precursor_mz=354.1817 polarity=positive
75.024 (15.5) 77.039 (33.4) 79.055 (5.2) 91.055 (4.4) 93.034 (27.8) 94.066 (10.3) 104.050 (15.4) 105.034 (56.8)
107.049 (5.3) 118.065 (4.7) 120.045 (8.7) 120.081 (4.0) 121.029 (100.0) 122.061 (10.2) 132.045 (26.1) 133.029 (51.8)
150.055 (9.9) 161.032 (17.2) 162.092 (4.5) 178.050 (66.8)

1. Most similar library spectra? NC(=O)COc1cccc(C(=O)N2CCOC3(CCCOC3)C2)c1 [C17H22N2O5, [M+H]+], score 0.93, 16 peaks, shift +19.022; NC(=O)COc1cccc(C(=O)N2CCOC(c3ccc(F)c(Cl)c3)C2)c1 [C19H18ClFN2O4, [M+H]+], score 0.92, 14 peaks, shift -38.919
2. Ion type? [M+H]+
3. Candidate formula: C20H23N3O3
4. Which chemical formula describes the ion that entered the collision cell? C20H24N3O3+
5. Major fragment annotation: 178.050 C9H8NO3+, 133.029 C8H5O2+, 132.045 C8H6NO+, 121.029 C7H5O2+, 105.034 C7H5O+, 93.034 C6H5O+, 77.039 C6H5+, 75.024 C6H3+
6. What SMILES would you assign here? CC(CNC(=O)c1cccc(OCC(N)=O)c1)N1CCc2ccccc21
7. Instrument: Bruker timsTOF Pro 2
8. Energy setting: 60 eV
9. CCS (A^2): 189.6
